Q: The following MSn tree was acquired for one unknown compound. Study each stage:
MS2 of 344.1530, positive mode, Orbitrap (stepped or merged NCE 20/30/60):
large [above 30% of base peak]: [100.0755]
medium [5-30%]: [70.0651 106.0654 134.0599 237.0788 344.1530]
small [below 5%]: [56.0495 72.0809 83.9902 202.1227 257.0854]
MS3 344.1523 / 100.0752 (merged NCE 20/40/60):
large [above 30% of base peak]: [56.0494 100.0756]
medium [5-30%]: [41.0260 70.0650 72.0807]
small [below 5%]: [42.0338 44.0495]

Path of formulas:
C17H22N5OS+, minus C12H12N4S gives C5H10NO+
Question: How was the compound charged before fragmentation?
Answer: [M+H]+
Question: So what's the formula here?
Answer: C17H21N5OS
Question: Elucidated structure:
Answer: c1ccccc1C(CC)c1nn2c(CN3CCOCC3)nnc2s1
Question: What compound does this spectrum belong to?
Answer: 3-(morpholin-4-ylmethyl)-6-(1-phenylpropyl)[1,2,4]triazolo[3,4-b][1,3,4]thiadiazole
